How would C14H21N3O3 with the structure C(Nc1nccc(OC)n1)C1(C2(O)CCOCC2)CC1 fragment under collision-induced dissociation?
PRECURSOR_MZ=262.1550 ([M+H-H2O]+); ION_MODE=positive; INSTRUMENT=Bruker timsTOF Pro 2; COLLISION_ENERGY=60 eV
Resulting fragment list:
m=69.044 h=113 [C3H5N2+], m=70.028 h=151, m=77.038 h=389 [C6H5+], m=79.054 h=221 [C6H7+], m=80.049 h=137 [C5H6N+], m=81.045 h=173 [C4H5N2+], m=81.069 h=72 [C6H9+], m=82.028 h=150, m=91.054 h=475 [C7H7+], m=94.040 h=165 [C4H4N3+], m=95.060 h=216, m=109.040 h=1000 [C5H5N2O+], m=126.067 h=115 [C5H8N3O+], m=138.066 h=103 [C6H8N3O+], m=148.050 h=121 [C7H6N3O+], m=164.081 h=89 [C8H10N3O+]
Ion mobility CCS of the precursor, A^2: 156.0
